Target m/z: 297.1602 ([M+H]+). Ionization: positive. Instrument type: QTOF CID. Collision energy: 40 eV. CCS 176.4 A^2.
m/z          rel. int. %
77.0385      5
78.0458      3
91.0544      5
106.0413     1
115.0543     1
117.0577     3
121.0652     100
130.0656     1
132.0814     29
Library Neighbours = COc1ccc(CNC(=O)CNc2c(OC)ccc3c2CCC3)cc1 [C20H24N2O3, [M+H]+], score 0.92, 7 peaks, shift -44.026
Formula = C18H20N2O2
Fragments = 132.0814 C9H10N+; 121.0652 C8H9O+; 91.0544 C7H7+
Diagnostic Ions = 121.0652 = methoxybenzyl, 91.0544 = benzyl/tropylium, 77.0385 = phenyl
Rdbe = 10
Groups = amide; methoxy; aniline nitrogen; benzene ring
Smiles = c1cc(OC)ccc1CNC(=O)CN1CCc2ccccc21
